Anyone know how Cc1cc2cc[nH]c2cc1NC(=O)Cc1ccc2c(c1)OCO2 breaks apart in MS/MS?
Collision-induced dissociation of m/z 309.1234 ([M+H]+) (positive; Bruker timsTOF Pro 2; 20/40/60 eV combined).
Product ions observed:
309.1245: 100 [C18H17N2O3+]
147.0929: 63 [C9H11N2+]
135.0450: 60 [C8H7O2+]
132.0691: 50 [C8H8N2+]
130.0650: 17 [C9H8N+]
77.0406: 5 [C6H5+]
159.0926: 4 [C10H11N2+]
148.0765: 3
79.0552: 3 [C6H7+]
106.0380: 3
133.0843: 3
103.0556: 2 [C8H7+]
